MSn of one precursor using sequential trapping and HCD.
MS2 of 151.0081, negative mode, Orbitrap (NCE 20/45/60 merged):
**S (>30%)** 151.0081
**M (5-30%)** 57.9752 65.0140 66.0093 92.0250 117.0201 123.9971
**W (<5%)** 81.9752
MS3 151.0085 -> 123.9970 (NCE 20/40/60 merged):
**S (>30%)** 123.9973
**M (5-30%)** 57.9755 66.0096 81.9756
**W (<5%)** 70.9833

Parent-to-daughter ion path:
C5H3N4S- -(CHN)-> C4H2N3S-
Which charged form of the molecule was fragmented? [M-H]-
Formula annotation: C5H4N4S
Can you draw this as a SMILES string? Sc1ncnc2nc[nH]c12
Molecule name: mercaptopurine
